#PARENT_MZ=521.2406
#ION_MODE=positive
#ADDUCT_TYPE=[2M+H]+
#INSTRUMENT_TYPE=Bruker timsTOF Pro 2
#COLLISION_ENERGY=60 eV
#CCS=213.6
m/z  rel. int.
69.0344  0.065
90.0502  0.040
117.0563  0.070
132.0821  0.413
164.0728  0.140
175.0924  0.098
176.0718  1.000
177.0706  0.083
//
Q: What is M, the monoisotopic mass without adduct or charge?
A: 260.1161
Q: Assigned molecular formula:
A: C14H16N2O3
Q: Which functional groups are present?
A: amide, carbamate, benzene ring
Q: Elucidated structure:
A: O=C(NCc1ccc(N2CCOC2=O)cc1)C1CC1
